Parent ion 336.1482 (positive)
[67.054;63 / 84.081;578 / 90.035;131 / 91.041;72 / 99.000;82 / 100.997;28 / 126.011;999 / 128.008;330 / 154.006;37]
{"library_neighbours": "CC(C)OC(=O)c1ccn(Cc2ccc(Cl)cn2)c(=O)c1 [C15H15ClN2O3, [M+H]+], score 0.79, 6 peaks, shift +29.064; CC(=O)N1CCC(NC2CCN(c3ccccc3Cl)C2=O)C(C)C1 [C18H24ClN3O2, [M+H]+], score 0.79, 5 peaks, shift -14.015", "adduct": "[M+H]+", "candidate_formulas": "C15H27ClNO3P (-2.3 ppm), C17H22ClN3O2 (+2.6 ppm), C16H27Cl2NO2 (-2.9 ppm), C16H22N3O3P (+3.1 ppm), C15H18FN5O3 (+4.6 ppm); 49 CHNOPSFCl formulas within 10 ppm", "formula": "C17H22ClN3O2", "fragments": "126.011 C6H5ClN+, 91.041 C6H5N+, 90.035 C6H4N+, 84.081 C5H10N+, 67.054 C5H7+", "smiles": "O=C(Cc1ccc(Cl)cn1)NC1(C(=O)NCC2CC2)CCCC1", "instrument": "Bruker timsTOF Pro 2", "collision_energy": "60 eV", "ccs": "181.2"}
